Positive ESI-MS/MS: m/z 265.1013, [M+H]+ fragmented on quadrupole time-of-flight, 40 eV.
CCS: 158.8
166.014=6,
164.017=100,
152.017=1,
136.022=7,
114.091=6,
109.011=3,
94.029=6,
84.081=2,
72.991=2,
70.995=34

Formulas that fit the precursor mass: C11H10F2N6 (+2.0 ppm), C13H16N2O2S (+2.9 ppm), C11H21O3PS (-3.3 ppm), C10H15ClF2N4 (-4.9 ppm), C10H20N2O2S2 (-9.8 ppm); 25 CHNOPSFCl formulas within 10 ppm
What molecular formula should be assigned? C13H16N2O2S
Fragmentation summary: 164.017 C8H6NOS+, 136.022 C7H6NS+, 114.091 C6H12NO+
RDB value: 7
Give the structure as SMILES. OC1CCCN(Cc2csc(-c3ccco3)n2)C1
